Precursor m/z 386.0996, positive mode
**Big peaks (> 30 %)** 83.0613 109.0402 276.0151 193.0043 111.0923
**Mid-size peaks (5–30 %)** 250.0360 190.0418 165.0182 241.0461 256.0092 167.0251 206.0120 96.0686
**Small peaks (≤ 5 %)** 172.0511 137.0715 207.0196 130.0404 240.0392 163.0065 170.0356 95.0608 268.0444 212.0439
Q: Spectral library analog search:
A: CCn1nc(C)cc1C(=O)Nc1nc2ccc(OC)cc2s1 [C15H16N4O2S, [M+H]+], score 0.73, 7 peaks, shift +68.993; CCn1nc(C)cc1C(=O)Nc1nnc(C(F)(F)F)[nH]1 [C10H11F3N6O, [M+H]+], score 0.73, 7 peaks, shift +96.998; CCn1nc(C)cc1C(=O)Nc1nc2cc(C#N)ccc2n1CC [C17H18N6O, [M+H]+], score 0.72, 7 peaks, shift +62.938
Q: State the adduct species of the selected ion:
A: [M+H]+
Q: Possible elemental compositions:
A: C27H15NS (-0.5 ppm), C13H25Cl2N5S2 (-1.3 ppm), C16H15ClF3N5O (+1.6 ppm), C13H13F2N7O5 (-6.0 ppm), C15H25ClFNO3S2 (-6.5 ppm); 153 CHNOPSFCl formulas within 10 ppm
Q: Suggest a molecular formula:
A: C16H15ClF3N5O
Q: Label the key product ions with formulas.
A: 276.0151 C10H6ClF3N3O+; 256.0092 C10H5ClF2N3O+; 250.0360 C9H8ClF3N3+; 206.0120 C9H5ClN3O+; 172.0511 C9H6N3O+; 111.0923 C6H11N2+; 109.0402 C5H5N2O+; 83.0613 C4H7N2+
Q: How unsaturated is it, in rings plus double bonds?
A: 10
Q: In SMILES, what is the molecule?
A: CCn1nc(C)cc1C(=O)Nc1nc2c(Cl)cccc2n1CC(F)(F)F
Q: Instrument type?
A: Bruker timsTOF Pro 2
Q: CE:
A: 60 eV
Q: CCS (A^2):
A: 186.8
